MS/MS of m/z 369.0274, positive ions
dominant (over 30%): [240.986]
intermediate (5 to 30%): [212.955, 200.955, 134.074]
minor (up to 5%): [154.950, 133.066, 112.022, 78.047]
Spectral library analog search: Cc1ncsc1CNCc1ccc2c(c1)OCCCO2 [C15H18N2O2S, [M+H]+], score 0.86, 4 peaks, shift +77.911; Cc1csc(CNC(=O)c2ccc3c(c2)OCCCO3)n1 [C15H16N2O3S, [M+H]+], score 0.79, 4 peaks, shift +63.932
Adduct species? [M+H]+
What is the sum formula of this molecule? C15H17BrN2O2S
Inferred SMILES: Cc1ncsc1CNCc1cc(Br)c2c(c1)OCCCO2
Instrument: Bruker timsTOF Pro 2
Which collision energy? 20/40/60 eV combined
Collision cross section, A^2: 181.7
